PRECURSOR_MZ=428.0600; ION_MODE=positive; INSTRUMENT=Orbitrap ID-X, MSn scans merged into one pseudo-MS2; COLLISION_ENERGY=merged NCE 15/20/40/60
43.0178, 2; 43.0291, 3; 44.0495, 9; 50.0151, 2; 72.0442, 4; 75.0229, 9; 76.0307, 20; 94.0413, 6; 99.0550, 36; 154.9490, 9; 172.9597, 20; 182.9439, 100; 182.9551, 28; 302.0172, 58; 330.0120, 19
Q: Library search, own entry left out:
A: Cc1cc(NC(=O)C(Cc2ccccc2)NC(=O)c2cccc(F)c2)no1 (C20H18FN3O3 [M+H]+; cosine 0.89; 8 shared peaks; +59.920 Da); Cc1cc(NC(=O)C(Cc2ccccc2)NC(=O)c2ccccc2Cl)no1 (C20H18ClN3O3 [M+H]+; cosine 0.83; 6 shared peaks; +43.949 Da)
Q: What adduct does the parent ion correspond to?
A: [M+H]+
Q: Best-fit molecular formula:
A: C20H18BrN3O3
Q: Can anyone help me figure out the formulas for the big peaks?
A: 302.0172 C15H13BrNO+; 182.9439 C7H4BrO+; 99.0550 C4H7N2O+
Q: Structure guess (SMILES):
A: Cc1cc(NC(=O)C(Cc2ccccc2)NC(=O)c2cccc(Br)c2)no1
